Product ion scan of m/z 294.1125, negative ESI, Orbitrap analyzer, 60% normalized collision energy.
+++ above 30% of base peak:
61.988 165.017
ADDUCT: [M+Cl]-
FORMULA: C13H17N5O
RDBE: 8
